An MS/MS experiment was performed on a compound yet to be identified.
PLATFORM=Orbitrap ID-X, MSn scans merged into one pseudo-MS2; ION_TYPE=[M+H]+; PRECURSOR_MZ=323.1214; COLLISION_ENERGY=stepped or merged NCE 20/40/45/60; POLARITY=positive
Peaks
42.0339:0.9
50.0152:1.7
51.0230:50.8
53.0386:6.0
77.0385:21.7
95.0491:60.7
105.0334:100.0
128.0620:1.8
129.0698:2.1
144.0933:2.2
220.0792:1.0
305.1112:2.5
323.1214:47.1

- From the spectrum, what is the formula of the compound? C19H18N2OS
- Inferred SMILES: Cc1cc(C)c(-c2csc(NC(=O)c3ccccc3)n2)c(C)c1
- Identity: INH6
